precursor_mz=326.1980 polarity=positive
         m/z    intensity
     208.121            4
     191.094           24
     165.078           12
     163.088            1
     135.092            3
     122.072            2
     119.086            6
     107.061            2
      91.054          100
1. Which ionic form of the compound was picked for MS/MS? [M+H]+
2. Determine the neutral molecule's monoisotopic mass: 325.1903
3. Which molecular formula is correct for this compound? C18H23N5O
4. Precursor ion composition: C18H24N5O+
5. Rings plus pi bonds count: 10
6. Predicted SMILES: CCC(c1ccccc1)N1CCN(c2ccc(C(N)=O)nn2)CC1
7. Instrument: Bruker timsTOF Pro 2
8. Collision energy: 40 eV
9. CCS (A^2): 180.2
